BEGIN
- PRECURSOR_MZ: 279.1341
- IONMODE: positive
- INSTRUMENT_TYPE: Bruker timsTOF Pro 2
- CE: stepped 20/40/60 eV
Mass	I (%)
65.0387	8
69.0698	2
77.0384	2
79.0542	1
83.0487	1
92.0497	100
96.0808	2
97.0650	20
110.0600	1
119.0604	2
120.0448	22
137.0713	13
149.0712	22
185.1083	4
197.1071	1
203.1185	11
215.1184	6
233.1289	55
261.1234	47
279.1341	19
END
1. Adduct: [M+H]+
2. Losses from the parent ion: H2O (water) to 261.1234, CH2O2 (formic acid (or H2O + CO)) to 233.1289
3. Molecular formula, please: C14H18N2O4
4. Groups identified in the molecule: carboxylic acid; amide; pyridine
5. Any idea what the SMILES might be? Cc1cccc(C(=O)NCC2(C(=O)O)CCOCC2)n1
